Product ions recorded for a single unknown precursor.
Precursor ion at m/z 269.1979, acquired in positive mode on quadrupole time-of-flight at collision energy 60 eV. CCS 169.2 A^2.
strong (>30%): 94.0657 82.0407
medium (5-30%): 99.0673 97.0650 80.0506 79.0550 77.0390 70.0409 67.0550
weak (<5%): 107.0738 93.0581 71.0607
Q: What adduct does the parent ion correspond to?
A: [M+H]+
Q: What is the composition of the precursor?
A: C13H25N4O2+
Q: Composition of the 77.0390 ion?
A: C6H5+
Q: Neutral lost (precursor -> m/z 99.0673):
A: C10H18O2
Q: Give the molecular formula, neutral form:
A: C13H24N4O2
Q: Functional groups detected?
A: alcohol, secondary amine
Q: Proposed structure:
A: n1nc(CNC2(CO)CCOCC2)cn1C(C)(C)C
Q: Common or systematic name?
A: (4-{[(1-tert-butyl-1H-1,2,3-triazol-4-yl)methyl]amino}oxan-4-yl)methanol
